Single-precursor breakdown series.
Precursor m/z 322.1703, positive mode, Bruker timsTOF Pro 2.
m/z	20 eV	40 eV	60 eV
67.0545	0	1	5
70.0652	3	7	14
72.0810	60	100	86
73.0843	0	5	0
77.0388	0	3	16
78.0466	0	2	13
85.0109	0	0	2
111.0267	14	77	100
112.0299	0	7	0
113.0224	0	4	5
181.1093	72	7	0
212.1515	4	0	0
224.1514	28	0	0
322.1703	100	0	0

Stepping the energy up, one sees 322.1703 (C15H24N5OS+) lose its lead to 111.0267 (C6H7S+).
ADDUCT	[M+H]+
FORMULA	C15H23N5OS
SMILES	Cc1ccc(CN(C)C(=O)Nc2cnn(CCN(C)C)c2)s1
